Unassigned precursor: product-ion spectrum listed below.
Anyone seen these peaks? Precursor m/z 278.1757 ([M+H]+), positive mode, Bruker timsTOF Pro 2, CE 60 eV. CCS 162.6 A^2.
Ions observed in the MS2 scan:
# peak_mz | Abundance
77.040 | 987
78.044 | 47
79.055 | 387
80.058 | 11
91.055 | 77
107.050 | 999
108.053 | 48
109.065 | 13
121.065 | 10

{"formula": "C16H23NO3", "smiles": "c1ccc(CN2CC(C)C(C(=O)O)C2)c(OC(C)C)c1"}
